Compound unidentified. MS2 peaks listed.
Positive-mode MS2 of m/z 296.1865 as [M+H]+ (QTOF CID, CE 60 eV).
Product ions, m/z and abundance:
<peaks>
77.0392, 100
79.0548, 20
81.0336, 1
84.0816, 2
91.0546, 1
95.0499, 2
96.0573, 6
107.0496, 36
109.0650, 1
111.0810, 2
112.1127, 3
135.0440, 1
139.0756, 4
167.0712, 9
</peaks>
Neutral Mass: 295.1784
Precursor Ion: C16H26NO4+
Fragments: 107.0496 C7H7O+, 79.0548 C6H7+, 77.0392 C6H5+
Formula: C16H25NO4
Rdbe: 5
Groups: ester, alcohol, methoxy, tertiary amine, piperidine, furan
Smiles: COC(=O)c1oc(C(C)N2CCCC(C(C)O)C2)cc1C
